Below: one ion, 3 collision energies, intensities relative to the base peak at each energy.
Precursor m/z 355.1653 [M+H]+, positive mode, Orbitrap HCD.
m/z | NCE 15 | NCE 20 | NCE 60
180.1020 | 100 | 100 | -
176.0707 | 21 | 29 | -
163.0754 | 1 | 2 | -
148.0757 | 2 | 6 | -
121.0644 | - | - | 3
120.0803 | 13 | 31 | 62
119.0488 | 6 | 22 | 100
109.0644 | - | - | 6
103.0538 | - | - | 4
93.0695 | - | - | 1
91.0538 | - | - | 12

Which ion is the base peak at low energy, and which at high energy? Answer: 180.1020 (C10H14NO2+) and 119.0488 (C8H7O+), respectively.
Fragments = 180.1020 C10H14NO2+; 176.0707 C10H10NO2+; 120.0803 C8H10N+; 119.0488 C8H7O+; 91.0538 C7H7+
Formula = C20H22N2O4
Smiles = COC(=O)C(Cc1ccccc1)NC(=O)CNC(=O)c1ccc(C)cc1
